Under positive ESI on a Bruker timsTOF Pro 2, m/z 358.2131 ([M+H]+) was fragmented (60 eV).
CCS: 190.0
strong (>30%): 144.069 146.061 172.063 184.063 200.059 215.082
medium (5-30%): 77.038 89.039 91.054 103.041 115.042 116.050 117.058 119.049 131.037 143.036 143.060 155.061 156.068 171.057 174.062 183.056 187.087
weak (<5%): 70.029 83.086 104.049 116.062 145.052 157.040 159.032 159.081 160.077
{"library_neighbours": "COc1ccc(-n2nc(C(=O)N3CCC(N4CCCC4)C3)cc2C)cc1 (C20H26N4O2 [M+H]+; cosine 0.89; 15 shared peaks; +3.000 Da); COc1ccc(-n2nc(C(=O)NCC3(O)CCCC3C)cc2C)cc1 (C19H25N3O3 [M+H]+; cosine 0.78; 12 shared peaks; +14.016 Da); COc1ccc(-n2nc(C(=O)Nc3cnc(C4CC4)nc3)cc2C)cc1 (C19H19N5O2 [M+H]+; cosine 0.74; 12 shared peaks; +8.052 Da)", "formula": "C20H27N3O3", "fragments": "215.082 C12H11N2O2+; 172.063 C10H8N2O+; 144.069 C9H8N2+", "smiles": "COc1ccc(-n2nc(C(=O)N3CCOC(C(C)(C)C)C3)cc2C)cc1"}
